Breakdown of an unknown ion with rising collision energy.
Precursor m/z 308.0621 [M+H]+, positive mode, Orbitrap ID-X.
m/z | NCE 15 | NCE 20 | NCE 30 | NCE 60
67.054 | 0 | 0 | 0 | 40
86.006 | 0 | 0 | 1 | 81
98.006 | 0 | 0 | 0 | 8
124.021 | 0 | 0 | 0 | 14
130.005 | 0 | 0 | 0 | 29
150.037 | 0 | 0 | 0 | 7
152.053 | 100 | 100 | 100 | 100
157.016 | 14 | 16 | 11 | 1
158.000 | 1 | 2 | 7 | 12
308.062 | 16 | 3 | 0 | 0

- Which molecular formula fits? C14H14ClN3OS
- Propose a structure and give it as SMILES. O=C(NC1(c2nccs2)CCCC1)c1ncccc1Cl
- What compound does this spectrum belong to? 3-chloro-N-[1-(1,3-thiazol-2-yl)cyclopentyl]pyridine-2-carboxamide
